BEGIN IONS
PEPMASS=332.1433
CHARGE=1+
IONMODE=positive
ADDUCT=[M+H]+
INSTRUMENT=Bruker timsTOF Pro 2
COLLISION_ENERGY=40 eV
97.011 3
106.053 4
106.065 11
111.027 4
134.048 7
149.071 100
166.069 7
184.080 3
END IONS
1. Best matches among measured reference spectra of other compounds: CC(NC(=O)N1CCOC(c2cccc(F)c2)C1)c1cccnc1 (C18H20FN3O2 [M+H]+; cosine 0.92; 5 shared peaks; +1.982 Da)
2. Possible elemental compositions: C25H17N (-0.2 ppm), C17H21N3O2S (+1.7 ppm), C10H24ClFN5O2P (+6.1 ppm); 53 CHNOPSFCl formulas within 10 ppm
3. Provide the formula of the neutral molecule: C17H21N3O2S
4. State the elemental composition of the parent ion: C17H22N3O2S+
5. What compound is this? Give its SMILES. CC1CN(C(=O)NC(C)c2cccnc2)CC(c2ccsc2)O1
